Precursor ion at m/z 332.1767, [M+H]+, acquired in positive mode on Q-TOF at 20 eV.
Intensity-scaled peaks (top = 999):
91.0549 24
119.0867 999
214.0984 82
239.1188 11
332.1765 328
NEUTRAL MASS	331.1685
FRAGMENTS	214.0984 C12H12N3O+; 119.0867 C9H11+
DIAGNOSTIC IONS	91.0549 = benzyl/tropylium
FORMULA	C21H21N3O
RDBE	13
SMILES	CCc1ccc(CN(Cc2cccnc2)C(=O)c2ccccn2)cc1
